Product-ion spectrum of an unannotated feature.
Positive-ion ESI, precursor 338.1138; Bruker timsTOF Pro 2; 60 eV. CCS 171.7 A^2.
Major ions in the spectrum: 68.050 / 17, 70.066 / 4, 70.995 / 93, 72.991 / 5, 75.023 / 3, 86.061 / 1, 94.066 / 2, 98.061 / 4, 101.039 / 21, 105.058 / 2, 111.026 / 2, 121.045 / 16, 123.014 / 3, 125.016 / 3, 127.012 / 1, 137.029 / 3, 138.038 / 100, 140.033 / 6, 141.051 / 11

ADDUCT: [M+H]+
FORMULA: C16H17F2N3OS
GROUPS: urea; benzene ring; thiazole; aryl fluoride
SMILES: O=C(NCCc1cc(F)ccc1F)NCc1csc(C2CC2)n1
